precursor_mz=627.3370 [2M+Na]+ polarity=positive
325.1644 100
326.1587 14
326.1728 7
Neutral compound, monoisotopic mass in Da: 302.1743
Which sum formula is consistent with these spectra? C16H22N4O2
MS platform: Bruker timsTOF Pro 2
Energy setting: 40 eV
Collision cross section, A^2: 249.4
